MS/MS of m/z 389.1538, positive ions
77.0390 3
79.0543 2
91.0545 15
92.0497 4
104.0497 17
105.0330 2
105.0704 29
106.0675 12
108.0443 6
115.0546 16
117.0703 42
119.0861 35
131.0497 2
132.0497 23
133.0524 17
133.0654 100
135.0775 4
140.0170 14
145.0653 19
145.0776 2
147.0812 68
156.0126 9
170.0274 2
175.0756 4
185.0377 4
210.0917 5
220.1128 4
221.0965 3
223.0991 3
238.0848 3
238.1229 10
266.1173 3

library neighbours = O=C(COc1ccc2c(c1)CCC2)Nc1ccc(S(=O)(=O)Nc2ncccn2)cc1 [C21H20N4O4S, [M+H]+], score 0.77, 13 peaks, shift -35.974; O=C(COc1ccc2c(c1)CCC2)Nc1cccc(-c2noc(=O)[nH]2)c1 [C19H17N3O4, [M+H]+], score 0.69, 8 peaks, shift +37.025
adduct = [M+H]+
formula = C20H24N2O4S
precursor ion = C20H25N2O4S+
fragments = 147.0812 C10H11O+, 133.0654 C9H9O+, 117.0703 C9H9+
smiles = CC(C)NS(=O)(=O)c1ccc(NC(=O)COc2ccc3c(c2)CCC3)cc1
instrument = Bruker timsTOF Pro 2
collision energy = 40 eV
ccs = 207.0
